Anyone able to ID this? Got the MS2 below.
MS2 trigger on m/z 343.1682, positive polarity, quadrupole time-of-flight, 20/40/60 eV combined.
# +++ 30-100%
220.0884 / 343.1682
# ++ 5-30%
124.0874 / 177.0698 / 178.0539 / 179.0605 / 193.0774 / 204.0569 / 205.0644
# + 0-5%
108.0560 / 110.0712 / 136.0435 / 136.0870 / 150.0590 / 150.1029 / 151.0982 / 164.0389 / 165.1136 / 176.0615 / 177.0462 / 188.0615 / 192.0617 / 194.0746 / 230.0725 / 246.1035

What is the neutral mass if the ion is [M+H]+? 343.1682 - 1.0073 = 342.1609 Da.
Mass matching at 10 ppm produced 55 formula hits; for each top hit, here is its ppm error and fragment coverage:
C17H19FN6O +1.4 ppm, 98%
C9H23FN8O3S +3.3 ppm, 92%
C20H18N6 +4.8 ppm, 94%
Result: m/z 150.0590 explained (C8H7FN2+, C17H19FN6O); not explained (C20H18N6).
Most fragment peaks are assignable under C17H19FN6O, so it is kept (+1.4 ppm, RDBE 11).
Working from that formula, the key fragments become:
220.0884 C11H11FN3O+, loss of C6H9N3
204.0569 C10H7FN3O+, loss of C7H13N3
150.0590 C8H7FN2+, loss of C9H13N4O
124.0874 C6H10N3+, loss of C11H10FN3O
108.0560 C5H6N3+, loss of C12H14FN3O
Our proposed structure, COc1cc2c(N3CCN(c4cc(C)[nH]n4)CC3)ncnc2cc1F, matches the formula C17H19FN6O.
